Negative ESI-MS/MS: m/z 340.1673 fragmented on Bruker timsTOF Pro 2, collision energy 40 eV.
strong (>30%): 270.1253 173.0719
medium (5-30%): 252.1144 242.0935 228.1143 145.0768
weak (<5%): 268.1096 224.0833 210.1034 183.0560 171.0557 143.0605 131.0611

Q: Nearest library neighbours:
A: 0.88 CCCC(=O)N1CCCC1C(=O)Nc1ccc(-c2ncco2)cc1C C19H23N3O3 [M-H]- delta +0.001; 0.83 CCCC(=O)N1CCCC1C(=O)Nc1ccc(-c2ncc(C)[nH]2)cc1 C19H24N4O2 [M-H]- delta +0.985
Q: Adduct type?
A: [M-H]-
Q: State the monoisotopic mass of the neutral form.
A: 341.1739
Q: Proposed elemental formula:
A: C19H23N3O3
Q: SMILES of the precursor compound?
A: CCCC(=O)N1CCCC1C(=O)Nc1cccc(-c2ncco2)c1C
